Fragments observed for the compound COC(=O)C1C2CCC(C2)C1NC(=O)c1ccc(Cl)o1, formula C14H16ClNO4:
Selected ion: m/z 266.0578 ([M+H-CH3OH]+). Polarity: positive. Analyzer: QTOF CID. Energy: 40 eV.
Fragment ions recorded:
65.0388 8
77.0389 8
91.0546 10
93.0338 100
93.0703 10
121.0652 94
128.9741 21
CCS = 155.9
